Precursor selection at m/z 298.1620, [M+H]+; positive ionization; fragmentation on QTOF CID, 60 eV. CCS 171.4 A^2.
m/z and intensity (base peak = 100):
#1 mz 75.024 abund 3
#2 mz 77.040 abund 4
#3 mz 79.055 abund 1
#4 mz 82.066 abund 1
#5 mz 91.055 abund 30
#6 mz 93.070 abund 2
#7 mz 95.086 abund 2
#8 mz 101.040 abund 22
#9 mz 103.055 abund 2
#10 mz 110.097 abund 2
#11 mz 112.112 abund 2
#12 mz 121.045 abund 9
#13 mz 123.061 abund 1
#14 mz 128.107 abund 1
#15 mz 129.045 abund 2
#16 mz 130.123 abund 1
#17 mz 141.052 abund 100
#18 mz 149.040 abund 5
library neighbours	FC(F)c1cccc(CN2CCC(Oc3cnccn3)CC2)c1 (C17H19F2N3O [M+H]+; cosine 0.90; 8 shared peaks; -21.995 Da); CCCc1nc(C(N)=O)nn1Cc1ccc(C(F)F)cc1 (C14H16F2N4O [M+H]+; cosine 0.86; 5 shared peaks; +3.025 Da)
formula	C16H21F2NO2
fragments	141.052 C8H7F2+, 121.045 C8H6F+, 91.055 C7H7+
diagnostic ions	91.055 = benzyl/tropylium
smiles	CC1CC(CO)CCN1C(=O)Cc1cccc(C(F)F)c1
name	2-[3-(difluoromethyl)phenyl]-1-[(2S,4S)-4-(hydroxymethyl)-2-methylpiperidin-1-yl]ethan-1-one
